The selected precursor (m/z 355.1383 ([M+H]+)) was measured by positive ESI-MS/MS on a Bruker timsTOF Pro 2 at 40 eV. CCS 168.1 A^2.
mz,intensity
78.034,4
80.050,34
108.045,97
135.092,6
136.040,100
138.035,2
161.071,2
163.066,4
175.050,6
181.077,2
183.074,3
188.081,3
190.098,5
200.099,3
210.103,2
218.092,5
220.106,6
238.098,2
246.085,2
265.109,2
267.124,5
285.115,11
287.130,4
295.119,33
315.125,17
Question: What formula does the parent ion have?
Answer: C16H18F3N4O2+
Question: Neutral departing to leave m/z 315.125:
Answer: F2H2
Question: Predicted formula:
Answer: C16H17F3N4O2
Question: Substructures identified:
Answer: amide; pyridine; imidazole; trifluoromethyl
Question: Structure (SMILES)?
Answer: O=C(Cn1ccccc1=O)NCC1CCc2nc(C(F)(F)F)cn2C1
